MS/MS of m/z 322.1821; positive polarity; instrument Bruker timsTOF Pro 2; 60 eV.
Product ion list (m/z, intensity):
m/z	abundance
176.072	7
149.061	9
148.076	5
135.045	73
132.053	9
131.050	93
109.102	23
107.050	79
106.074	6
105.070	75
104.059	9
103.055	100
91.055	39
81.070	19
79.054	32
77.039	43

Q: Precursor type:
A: [M+H]+
Q: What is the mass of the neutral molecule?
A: 321.1740
Q: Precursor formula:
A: C18H25FNO3+
Q: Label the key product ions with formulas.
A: 109.102 C8H13+; 105.070 C8H9+; 103.055 C8H7+; 91.055 C7H7+; 79.054 C6H7+
Q: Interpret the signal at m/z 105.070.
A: C8H9+
Q: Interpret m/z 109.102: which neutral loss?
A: C10H12FNO3
Q: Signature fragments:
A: 91.055 = benzyl/tropylium
Q: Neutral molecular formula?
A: C18H24FNO3
Q: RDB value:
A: 7
Q: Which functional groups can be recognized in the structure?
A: carboxylic acid; amide; benzene ring
Q: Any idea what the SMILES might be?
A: OC(=O)c1ccc(CCC(=O)NC(C)C2CCC(F)CC2)cc1
